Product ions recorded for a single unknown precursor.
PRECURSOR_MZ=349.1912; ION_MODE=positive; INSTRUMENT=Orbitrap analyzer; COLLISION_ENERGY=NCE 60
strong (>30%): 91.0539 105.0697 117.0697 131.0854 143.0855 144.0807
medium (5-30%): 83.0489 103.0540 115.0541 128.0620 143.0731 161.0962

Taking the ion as [M+H]+, the neutral mass is 349.1912 - 1.0073 = 348.1839 Da.
Mass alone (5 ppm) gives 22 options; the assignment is C22H24N2O2, error +0.4 ppm, RDBE 12.
So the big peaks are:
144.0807 C10H10N+, loss of C12H15NO2
143.0855 C11H11+, loss of C11H14N2O2
131.0854 C10H11+, loss of C12H14N2O2
117.0697 C9H9+, loss of C13H16N2O2
105.0697 C8H9+, loss of C14H16N2O2
103.0540 C8H7+, loss of C14H18N2O2
91.0539 C7H7+, loss of C15H18N2O2
Answer: C22H24N2O2, O=C(NCCc1c[nH]c2ccccc12)C1(c2ccccc2)CCOCC1
Class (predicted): Indoles and derivatives / Indoles
